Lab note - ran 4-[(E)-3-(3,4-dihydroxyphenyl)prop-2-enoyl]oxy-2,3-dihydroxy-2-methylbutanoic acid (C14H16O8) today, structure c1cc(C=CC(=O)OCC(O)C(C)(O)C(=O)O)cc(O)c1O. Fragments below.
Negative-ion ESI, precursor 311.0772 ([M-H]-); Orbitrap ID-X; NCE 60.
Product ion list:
LOW ABUNDANCE (up to 5%) | 161.024 / 59.014 / 87.009 / 44.998
LESS ABUNDANT (5 to 30%) | 149.045 / 71.014 / 73.029 / 134.037 / 131.035 / 133.029
ABUNDANT (over 30%) | 89.024 / 135.045
